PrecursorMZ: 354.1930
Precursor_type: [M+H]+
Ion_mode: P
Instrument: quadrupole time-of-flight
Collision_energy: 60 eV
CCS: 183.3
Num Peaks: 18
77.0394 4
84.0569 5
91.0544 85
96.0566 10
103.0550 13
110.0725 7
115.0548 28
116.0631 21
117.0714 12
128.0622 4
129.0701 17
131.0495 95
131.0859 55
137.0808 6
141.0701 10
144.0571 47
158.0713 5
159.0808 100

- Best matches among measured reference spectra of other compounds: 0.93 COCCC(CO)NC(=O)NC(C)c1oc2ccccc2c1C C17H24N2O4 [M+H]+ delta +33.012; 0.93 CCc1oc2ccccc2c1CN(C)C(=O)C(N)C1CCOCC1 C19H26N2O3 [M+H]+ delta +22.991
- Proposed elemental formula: C19H23N5O2
- Proposed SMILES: CCc1oc2ccccc2c1CN(C)C(=O)C1Cn2c(C)nnc2CN1
- Name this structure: N-[(2-ethyl-1-benzofuran-3-yl)methyl]-N,3-dimethyl-5H,6H,7H,8H-[1,2,4]triazolo[4,3-a]pyrazine-6-carboxamide
